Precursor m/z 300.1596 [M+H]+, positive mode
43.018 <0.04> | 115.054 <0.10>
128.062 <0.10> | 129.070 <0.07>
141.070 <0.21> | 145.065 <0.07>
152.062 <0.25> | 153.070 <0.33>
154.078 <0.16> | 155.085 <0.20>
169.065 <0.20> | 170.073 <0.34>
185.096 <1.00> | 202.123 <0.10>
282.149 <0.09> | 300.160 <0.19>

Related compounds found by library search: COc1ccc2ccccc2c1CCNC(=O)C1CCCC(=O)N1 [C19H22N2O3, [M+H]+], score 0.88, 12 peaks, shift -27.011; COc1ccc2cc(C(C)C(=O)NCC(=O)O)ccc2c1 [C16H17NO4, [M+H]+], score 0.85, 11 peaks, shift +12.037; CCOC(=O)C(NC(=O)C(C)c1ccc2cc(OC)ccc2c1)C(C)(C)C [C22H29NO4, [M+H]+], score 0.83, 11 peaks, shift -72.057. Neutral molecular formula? C18H21NO3. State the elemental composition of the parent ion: C18H22NO3+. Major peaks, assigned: 185.096 C13H13O+; 170.073 C12H10O+; 169.065 C12H9O+; 155.085 C12H11+; 154.078 C12H10+; 153.070 C12H9+; 152.062 C12H8+; 141.070 C11H9+. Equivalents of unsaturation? 9. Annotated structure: COc1ccc2ccccc2c1CCNC(=O)C1CC(O)C1. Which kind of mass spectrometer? Orbitrap ID-X, MSn scans merged into one pseudo-MS2. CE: stepped or merged NCE 20/30/40/60.
